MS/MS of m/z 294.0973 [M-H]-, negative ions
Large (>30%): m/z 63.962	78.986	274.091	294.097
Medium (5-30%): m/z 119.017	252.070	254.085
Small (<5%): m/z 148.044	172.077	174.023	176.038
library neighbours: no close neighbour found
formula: C12H19F2NO3S
fragments: 274.091 C12H17FNO3S-, 254.085 C12H16NO3S-, 148.044 C5H10NO2S-, 119.017 C4H7O2S-, 78.986 CH3O2S-, 63.962 O2S-
smiles: CS(=O)(=O)C1(CNC(=O)C2CCCC(F)(F)C2)CC1
instrument: Orbitrap ID-X, MSn scans merged into one pseudo-MS2
collision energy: merged NCE 20/30/40/60
